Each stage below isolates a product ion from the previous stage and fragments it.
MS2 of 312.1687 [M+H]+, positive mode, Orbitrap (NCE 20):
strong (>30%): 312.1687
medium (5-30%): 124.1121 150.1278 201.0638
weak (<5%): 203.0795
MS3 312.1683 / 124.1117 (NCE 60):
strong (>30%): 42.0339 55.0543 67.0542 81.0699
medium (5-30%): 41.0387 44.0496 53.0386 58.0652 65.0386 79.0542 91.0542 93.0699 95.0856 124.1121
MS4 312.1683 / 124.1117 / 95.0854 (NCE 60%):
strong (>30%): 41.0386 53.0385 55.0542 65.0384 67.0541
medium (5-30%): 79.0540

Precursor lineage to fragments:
C16H21F3N3+, minus C8H7F3N2 gives C8H14N+, minus CH3N gives C7H11+
1. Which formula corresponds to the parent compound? C16H20F3N3
2. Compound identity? 2-(3-{octahydrocyclopenta[c]pyrrol-2-yl}azetidin-1-yl)-3-(trifluoromethyl)pyridine
3. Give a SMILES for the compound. FC(F)(F)c1cccnc1N1CC(N2CC3CCCC3C2)C1
